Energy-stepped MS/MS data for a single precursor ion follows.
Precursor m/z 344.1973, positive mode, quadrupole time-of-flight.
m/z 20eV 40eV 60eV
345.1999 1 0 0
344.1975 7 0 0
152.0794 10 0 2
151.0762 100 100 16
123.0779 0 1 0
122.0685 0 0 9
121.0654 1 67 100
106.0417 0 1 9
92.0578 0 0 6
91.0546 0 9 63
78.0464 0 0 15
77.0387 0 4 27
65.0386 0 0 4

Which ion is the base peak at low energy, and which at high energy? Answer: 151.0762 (C9H11O2+) and 121.0654 (C8H9O+), respectively.
Q: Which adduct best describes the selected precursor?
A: [M+H]+
Q: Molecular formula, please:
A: C19H25N3O3
Q: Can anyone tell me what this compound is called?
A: 1-(3-{[(2,4-dimethoxyphenyl)methyl]amino}pyridin-2-yl)piperidin-4-ol
Q: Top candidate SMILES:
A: COc1ccc(CNc2cccnc2N2CCC(O)CC2)c(OC)c1
